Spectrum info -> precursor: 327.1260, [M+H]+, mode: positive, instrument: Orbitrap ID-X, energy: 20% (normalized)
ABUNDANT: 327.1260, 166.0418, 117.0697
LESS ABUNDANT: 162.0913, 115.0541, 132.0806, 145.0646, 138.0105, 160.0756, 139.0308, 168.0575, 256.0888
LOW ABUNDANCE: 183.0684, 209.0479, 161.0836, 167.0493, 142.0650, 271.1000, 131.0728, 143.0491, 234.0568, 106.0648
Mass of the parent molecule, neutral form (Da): 326.1186
Any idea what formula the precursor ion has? C19H20ClN2O+
Determine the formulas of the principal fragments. 166.0418 C9H9ClN+; 162.0913 C10H12NO+; 117.0697 C9H9+
Give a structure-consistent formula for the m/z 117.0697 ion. C9H9+
What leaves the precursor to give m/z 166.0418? C10H11NO
Candidate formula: C19H19ClN2O
In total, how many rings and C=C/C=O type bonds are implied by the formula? 11
Which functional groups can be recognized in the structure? amide, benzene ring, aryl chloride
Tentative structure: CCC(=NNC(=O)C1CC1c1ccccc1)c1cccc(Cl)c1
